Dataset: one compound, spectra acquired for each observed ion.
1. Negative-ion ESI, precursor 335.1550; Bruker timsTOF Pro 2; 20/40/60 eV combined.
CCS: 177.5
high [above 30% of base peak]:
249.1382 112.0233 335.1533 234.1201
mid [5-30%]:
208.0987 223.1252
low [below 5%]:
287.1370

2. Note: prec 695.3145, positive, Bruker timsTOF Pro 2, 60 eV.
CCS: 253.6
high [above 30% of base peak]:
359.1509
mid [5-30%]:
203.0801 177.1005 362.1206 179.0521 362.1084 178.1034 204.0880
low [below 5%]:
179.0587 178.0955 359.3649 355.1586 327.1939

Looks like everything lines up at 336.1623 from 335.1550 as [M-H]-, 336.1626 from 695.3145 as [2M+Na]+ neutral.
Q: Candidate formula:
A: C16H24N4O2S
Q: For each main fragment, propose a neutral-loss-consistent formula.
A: from the [2M+Na]+ precursor, 359.1509 C16H24N4NaO2S+, 178.0955 C7H13N3NaO+, 177.1005 C8H14N2NaO+
Q: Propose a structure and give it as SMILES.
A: n1cc(CC)sc1C(C)NC(=O)NCC1CC(=O)N(C2CC2)C1
Q: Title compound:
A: 1-[(1-cyclopropyl-5-oxopyrrolidin-3-yl)methyl]-3-[1-(5-ethyl-1,3-thiazol-2-yl)ethyl]urea
